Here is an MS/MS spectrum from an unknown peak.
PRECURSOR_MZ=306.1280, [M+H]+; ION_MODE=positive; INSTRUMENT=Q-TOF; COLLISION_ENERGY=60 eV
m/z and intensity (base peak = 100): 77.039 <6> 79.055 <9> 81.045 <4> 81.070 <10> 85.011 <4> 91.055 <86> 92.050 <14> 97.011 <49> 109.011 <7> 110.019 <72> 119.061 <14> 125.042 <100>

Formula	C15H19N3O2S
Smiles	C(=O)(NCc1ccc(CC)s1)c1c[nH]nc1C1CCOC1
